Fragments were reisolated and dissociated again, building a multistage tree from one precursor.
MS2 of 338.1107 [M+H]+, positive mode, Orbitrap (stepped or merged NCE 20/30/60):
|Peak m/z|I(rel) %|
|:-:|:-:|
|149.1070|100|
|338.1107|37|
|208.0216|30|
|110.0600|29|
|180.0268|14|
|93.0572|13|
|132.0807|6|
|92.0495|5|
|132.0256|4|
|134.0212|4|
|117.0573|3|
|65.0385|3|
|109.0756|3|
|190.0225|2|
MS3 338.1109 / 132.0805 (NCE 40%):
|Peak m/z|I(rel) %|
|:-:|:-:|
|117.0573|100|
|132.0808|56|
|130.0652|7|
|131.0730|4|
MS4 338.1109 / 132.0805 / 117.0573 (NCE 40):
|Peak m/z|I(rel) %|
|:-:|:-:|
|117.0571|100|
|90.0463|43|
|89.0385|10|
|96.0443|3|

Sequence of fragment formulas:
C16H15F3N3O2+, minus C7H5F3N2O2 gives C9H10N+, minus CH3 gives C8H7N+
formula	C16H14F3N3O2
smiles	O=C(c1cc(C(F)(F)F)c[nH]c1=O)N(Cc1ccccn1)C1CC1
